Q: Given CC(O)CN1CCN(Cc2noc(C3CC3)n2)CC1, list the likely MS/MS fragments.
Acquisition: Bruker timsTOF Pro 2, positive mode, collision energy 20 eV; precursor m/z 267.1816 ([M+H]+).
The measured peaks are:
Ion m/z	98.084	113.108	114.092	141.103	142.110	157.134	267.182
Intensity	6	2	3	5	2	100	48
